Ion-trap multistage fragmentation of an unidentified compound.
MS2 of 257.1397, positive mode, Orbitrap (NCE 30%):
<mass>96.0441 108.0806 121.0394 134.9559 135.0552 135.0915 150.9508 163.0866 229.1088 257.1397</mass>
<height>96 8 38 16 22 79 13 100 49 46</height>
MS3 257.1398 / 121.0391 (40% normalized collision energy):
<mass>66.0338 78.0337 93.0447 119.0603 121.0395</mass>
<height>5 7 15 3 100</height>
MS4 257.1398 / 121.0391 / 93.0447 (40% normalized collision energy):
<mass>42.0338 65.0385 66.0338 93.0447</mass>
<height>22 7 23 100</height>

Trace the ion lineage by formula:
C14H17N4O+, minus C8H12N2 gives C6H5N2O+, minus CO gives C5H5N2+
Give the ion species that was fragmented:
[M+H]+
Chemical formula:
C14H16N4O
Canonical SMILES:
Cn1ncc(C2CCC2)c1C(=O)Nc1ccncc1
